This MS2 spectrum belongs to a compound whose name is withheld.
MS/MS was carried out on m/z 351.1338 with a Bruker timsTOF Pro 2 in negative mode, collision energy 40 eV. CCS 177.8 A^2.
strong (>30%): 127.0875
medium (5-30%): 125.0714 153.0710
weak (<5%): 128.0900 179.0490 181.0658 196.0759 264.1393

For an [M-H]- ion, the uncharged species has mass 351.1338 + 1.0073 = 352.1411 Da.
Mass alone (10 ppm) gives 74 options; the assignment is C20H20N2O4, error -3.5 ppm, RDBE 12.
Here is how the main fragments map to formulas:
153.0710 C12H9-, loss of C8H10N2O4
127.0875 C6H11N2O-, loss of C14H8O3
125.0714 C6H9N2O-, loss of C14H10O3
Bond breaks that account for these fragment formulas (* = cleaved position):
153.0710 *c1ccccc1-c1ccccc1*
127.0875 *N1CCC(C(N)=O)CC1
125.0714 *N1CCC(C(N)=O)CC1
Note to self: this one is NC(=O)C1CCN(C(=O)c2ccccc2-c2ccccc2C(=O)O)CC1, C20H20N2O4.
